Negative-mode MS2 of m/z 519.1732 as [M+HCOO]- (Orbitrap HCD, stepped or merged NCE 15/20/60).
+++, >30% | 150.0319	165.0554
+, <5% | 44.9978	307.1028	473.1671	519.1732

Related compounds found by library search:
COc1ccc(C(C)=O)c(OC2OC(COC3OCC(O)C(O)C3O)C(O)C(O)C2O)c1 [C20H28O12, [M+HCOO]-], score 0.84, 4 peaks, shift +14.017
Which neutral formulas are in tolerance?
C17H31N8O2PS2 (+0.2 ppm), C17H33Cl2FN6O2S (+0.7 ppm), C31H23FN2O2 (+1.4 ppm), C23H30N4O3S2 (-2.0 ppm), C21H30O12 (+2.7 ppm); 147 CHNOPSFCl formulas within 5 ppm
From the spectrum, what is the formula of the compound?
C21H30O12
Ion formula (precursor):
C22H31O14-
SMILES:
COc1cc(C(C)=O)ccc1OC1OC(COC2OC(C)C(O)C(O)C2O)C(O)C(O)C1O
